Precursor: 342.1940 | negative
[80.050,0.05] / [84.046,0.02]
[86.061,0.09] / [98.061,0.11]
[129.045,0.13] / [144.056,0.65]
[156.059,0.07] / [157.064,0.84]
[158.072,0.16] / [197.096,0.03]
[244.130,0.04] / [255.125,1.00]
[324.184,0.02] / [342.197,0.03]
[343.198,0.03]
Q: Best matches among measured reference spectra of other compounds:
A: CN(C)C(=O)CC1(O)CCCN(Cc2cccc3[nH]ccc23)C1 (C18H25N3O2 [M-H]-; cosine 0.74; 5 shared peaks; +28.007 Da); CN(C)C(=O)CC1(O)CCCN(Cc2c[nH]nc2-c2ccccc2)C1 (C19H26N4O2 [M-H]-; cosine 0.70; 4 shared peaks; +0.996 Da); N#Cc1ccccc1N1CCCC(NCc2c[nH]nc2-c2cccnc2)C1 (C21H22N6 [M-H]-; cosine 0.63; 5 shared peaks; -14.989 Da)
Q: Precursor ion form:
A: [M-H]-
Q: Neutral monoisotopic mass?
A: 343.2008
Q: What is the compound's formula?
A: C18H25N5O2
Q: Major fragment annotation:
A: 255.125 C14H15N4O-, 158.072 C9H8N3-, 144.056 C8H6N3-
Q: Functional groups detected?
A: amide; alcohol; tertiary amine; pyridine; piperidine; pyrazole
Q: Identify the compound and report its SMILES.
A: CN(C)C(=O)CC1(O)CCCN(Cc2c[nH]nc2-c2cccnc2)C1
Q: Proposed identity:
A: 2-(3-hydroxy-1-{[3-(pyridin-3-yl)-1H-pyrazol-4-yl]methyl}piperidin-3-yl)-N,N-dimethylacetamide
Q: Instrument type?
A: Bruker timsTOF Pro 2
Q: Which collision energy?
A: 40 eV
Q: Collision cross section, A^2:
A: 178.5
